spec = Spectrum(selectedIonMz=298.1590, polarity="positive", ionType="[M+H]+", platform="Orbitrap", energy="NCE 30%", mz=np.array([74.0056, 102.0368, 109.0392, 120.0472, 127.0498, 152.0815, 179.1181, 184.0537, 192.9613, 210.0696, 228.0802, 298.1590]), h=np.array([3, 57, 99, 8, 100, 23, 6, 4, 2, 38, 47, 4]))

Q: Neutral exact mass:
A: 297.1511
Q: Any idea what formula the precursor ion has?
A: C14H24N3O2S+
Q: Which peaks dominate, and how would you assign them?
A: 228.0802 C9H14N3O2S+; 109.0392 C5H5N2O+; 102.0368 C4H8NS+
Q: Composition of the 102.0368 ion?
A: C4H8NS+
Q: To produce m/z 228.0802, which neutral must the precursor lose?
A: C5H10
Q: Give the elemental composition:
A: C14H23N3O2S
Q: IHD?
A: 5
Q: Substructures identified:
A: amide; pyrazole
Q: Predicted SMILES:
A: CCC(CC)n1nc(C)cc1C(=O)N1CC[S+]([O-])CC1
Q: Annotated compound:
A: 4-[3-methyl-1-(pentan-3-yl)-1H-pyrazole-5-carbonyl]-1lambda4-thiomorpholin-1-one
